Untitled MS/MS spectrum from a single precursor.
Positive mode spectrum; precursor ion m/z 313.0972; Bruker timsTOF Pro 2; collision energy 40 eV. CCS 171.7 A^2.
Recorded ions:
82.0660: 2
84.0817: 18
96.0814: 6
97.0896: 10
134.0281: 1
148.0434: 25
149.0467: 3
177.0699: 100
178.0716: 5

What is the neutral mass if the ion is [M+H]+? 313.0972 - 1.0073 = 312.0899 Da.
Entry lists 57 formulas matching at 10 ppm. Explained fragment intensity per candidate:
C10H10F2N8O2 +1.4 ppm, 100%
C12H16N4O4S +2.2 ppm, 100%
C17H13FN2O3 -3.5 ppm, 100%
Same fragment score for C12H16N4O4S and C10H10F2N8O2; reported formula C12H16N4O4S (error +2.2 ppm, RDBE 7).
The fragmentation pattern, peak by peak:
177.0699 C6H13N2O2S+, loss of C6H4N2O2
148.0434 C5H10NO2S+, loss of C7H7N3O2
97.0896 C6H11N+, loss of C6H6N3O4S
96.0814 C6H10N+, loss of C6H7N3O4S
84.0817 C5H10N+, loss of C7H7N3O4S; tetrahydropyridinium (piperidine type)
Fragment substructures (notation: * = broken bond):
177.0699 *CN1CCC(S(N)(=O)=O)CC1
97.0896 *CN1CCC(*)CC1
96.0814 *CN1CCC(*)CC1
84.0817 *C1CCN(*)CC1
Spectrum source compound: NS(=O)(=O)C1CCN(Cc2nc(-c3ccco3)no2)CC1, C12H16N4O4S.
